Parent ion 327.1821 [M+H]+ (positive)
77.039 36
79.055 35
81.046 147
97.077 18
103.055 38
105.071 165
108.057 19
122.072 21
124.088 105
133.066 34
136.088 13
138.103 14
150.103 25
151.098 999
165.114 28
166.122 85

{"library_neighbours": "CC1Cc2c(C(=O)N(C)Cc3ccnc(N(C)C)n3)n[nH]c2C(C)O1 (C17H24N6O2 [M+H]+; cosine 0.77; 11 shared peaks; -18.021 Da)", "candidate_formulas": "C18H22N4O2 (+1.7 ppm), C16H27N2O3P (-3.4 ppm), C13H22F4N4O (+5.7 ppm), C10H27ClN8S (-6.0 ppm); 34 CHNOPSFCl formulas within 10 ppm", "formula": "C18H22N4O2", "fragments": "151.098 C7H11N4+, 105.071 C8H9+, 81.046 C4H5N2+", "rdbe": "10", "smiles": "CN(Cc1ccnc(N(C)C)n1)C(=O)C1CCc2ccccc2O1", "instrument": "Bruker timsTOF Pro 2", "collision_energy": "60 eV", "ccs": "175.0"}
